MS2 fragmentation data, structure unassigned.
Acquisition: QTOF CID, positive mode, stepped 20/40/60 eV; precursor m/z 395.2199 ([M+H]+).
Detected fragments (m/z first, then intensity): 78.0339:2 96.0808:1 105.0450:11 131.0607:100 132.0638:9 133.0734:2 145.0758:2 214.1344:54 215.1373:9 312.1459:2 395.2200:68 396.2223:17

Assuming [M+H]+, subtracting the adduct gives 395.2199 - 1.0073 = 394.2126 Da for the neutral.
65 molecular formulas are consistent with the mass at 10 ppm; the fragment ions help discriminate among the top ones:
C18H27FN6O3 -0.6 ppm, 82%
C19H31N4O3P -1.9 ppm, 81%
C21H26N6O2 +2.3 ppm, 81%
C20H31ClN4O2 -2.4 ppm, 80%
C16H27ClN10 +4.5 ppm, 81%
Both C21H26N6O2 and C18H27FN6O3 annotate the same product ions, yet the formula is C21H26N6O2 (+2.3 ppm, RDBE 12).
With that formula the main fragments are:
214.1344 C13H16N3+, loss of C8H11N3O2
131.0607 C8H7N2+, loss of C13H20N4O2
105.0450 C6H5N2+, loss of C15H22N4O2
Rough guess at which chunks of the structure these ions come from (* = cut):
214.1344 *C1CCCN(Cc2cn3ccccc3n2)C1
131.0607 *Cc1cn2ccccc2n1
What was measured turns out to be O=c1cc(N2CCOCC2)cnn1C1CCCN(Cc2cn3ccccc3n2)C1, i.e. C21H26N6O2.
